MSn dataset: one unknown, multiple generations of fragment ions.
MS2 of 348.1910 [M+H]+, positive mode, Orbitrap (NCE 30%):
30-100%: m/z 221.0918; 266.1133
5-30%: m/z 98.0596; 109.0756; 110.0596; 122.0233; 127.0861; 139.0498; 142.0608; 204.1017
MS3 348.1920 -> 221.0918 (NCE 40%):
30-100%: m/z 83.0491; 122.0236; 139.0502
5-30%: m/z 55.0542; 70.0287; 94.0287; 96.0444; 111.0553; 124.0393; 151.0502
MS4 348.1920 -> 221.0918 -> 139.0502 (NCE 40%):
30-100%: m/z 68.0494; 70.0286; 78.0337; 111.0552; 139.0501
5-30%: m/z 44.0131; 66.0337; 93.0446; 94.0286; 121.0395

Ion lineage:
C18H26N3O4+ -(C7H13NO)-> C11H13N2O3+ -(C5H6O)-> C6H7N2O2+
1. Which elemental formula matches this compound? C18H25N3O4
2. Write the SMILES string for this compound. NC(=O)C1(O)CCN(C(=O)c2ccnc(OC3CCCCC3)c2)CC1
